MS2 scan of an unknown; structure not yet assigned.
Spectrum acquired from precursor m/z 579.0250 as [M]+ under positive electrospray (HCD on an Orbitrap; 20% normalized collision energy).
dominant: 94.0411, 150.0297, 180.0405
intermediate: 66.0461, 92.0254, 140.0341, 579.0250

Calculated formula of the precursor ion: C20H15N6O11S2+. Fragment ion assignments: 140.0341 C6H6NO3+. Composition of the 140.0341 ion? C6H6NO3+. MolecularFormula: C20H15N6O11S2+. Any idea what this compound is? WST-8. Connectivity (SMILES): COc1cc([N+](=O)[O-])ccc1-[n+]1nc(-c2ccc(S(=O)(=O)O)cc2S(=O)(=O)O)nn1-c1ccc([N+](=O)[O-])cc1.
